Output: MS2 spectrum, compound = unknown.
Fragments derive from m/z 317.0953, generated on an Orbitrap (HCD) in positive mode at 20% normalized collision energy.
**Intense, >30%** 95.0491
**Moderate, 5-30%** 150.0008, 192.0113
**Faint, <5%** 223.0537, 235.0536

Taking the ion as [M+H]+, the neutral mass is 317.0953 - 1.0073 = 316.0880 Da.
Elemental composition C16H16N2O3S (-0.4 ppm, RDBE 10), picked from 34 formulas within 5 ppm.
Key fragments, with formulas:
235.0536 C11H11N2O2S+, loss of C5H6O
223.0537 C10H11N2O2S+, loss of C6H6O
192.0113 C9H6NO2S+, loss of C7H11NO
150.0008 C7H4NOS+, loss of C9H13NO2
95.0491 C6H7O+, loss of C10H10N2O2S
Substructures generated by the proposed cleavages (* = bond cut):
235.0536 *CN(C)C(=O)c1c(-c2cccs2)noc1C
223.0537 *N(C)C(=O)c1c(-c2cccs2)noc1C
192.0113 *C(=O)c1c(-c2cccs2)noc1C
150.0008 *c1onc(-c2cccs2)c1*
Identified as Cc1ccc(CN(C)C(=O)c2c(-c3cccs3)noc2C)o1 (molecular formula C16H16N2O3S).
